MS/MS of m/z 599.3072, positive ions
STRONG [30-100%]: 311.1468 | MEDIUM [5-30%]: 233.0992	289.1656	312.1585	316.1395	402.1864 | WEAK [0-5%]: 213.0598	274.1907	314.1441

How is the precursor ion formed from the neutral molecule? [2M+Na]+
So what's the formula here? C15H20N4O2
MS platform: Bruker timsTOF Pro 2
Collision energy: 40 eV
CCS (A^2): 248.2
